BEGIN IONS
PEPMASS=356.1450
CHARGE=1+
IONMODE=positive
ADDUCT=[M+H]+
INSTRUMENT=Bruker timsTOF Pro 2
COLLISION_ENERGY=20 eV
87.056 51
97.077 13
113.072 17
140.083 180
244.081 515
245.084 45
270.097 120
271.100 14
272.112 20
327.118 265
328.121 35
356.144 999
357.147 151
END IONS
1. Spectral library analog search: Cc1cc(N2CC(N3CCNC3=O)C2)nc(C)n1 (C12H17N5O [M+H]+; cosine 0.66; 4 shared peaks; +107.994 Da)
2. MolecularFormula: C14H16F3N7O
3. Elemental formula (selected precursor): C14H17F3N7O+
4. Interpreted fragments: 327.118 C13H14F3N6O+, 270.097 C11H11F3N5+, 244.081 C9H9F3N5+, 140.083 C6H10N3O+, 87.056 C3H7N2O+
5. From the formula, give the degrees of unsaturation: 9
6. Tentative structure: Cc1c(N2CC(N3CCNC3=O)C2)nn2c(C(F)(F)F)nnc2c1C
